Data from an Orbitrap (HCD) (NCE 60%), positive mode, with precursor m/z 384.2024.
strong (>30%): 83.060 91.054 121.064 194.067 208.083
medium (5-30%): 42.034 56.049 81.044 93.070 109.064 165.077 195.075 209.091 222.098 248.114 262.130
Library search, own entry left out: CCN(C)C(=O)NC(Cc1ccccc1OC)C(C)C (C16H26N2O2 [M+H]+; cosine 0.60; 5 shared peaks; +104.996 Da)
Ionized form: [M+H]+
State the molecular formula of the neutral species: C20H25N5O3
Which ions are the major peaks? 262.130 C12H16N5O2+; 208.083 C8H10N5O2+; 194.067 C7H8N5O2+; 121.064 C8H9O+; 91.054 C7H7+
Can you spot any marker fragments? 91.054 = benzyl/tropylium
Tentative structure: COc1ccccc1CC1CCN(c2nc3c(c(=O)[nH]c(=O)n3C)n2C)CC1
